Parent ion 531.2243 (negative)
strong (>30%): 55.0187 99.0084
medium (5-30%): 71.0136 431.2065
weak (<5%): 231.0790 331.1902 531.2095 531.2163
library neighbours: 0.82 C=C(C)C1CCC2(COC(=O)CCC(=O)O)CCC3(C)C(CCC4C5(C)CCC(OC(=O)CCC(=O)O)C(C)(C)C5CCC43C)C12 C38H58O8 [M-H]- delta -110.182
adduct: [M-H]-
neutral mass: 532.2308
formula: C28H36O10
fragments: 99.0084 C4H3O3-; 71.0136 C3H3O2-; 55.0187 C3H3O-
smiles: O=C(CCC(=O)O)OCC1(C)C(OC(=O)CCC(=O)O)CCC2(C)C(C=CC3=CCOC3=O)C(=C)CCC12
name: Dehydroandrographolide succinate
instrument: Orbitrap ID-X, MSn scans merged into one pseudo-MS2
collision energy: merged NCE 20/30/40/60
